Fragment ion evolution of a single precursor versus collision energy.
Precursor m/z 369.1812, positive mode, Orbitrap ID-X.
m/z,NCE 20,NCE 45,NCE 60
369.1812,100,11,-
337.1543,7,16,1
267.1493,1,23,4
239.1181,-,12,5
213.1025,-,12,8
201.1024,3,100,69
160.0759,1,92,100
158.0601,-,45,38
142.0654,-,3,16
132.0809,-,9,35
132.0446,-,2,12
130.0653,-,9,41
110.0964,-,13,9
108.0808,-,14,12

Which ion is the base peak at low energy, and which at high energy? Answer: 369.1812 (C21H25N2O4+) and 160.0759 (C10H10NO+), respectively.
ADDUCT	[M+H]+
FRAGMENTS	337.1543 C20H21N2O3+, 267.1493 C17H19N2O+, 239.1181 C15H15N2O+, 213.1025 C13H13N2O+, 201.1024 C12H13N2O+, 160.0759 C10H10NO+, 158.0601 C10H8NO+, 142.0654 C10H8N+
FORMULA	C21H24N2O4
NAME	Uncarine A
SMILES	COC(=O)C1=COC(C)C2CN3CCC4(C(=O)Nc5ccccc54)C3CC12
